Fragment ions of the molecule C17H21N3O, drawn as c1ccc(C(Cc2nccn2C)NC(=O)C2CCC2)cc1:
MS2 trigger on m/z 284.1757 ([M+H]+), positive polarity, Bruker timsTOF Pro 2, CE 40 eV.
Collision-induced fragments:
97.0768:14[C5H9N2+] 106.0661:12[C7H8N+] 144.0816:2[C10H10N+] 169.0765:2[C11H9N2+] 183.0923:5[C12H11N2+] 185.1080:100[C12H13N2+]
Ion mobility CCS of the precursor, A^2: 172.2
